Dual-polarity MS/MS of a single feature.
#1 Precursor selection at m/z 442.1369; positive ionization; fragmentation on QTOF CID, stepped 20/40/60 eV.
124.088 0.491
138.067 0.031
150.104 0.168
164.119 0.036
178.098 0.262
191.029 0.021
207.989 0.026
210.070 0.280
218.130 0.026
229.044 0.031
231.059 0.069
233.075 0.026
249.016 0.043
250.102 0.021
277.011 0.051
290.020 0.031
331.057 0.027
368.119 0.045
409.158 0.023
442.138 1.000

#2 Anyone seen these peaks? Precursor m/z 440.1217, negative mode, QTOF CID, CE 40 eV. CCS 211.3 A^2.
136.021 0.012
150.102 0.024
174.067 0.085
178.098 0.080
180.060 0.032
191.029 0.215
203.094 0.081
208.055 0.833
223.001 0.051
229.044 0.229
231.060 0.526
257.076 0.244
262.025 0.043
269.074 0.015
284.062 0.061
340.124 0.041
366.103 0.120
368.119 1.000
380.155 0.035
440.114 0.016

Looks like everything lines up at 441.1296 from 442.1369 as [M+H]+; 441.1290 from 440.1217 as [M-H]- neutral.
FORMULA	C21H23N5O2S2
FRAGMENTS	from the [M-H]- precursor, 231.060 C12H11N2OS-, 229.044 C12H9N2OS-, 208.055 C9H10N3OS-, 191.029 C9H7N2OS-, 178.098 C9H12N3O-
SMILES	C=CCn1c(SC2CCN(c3cc(C)nn3C)C2=O)nc2sc3c(c2c1=O)CCC3
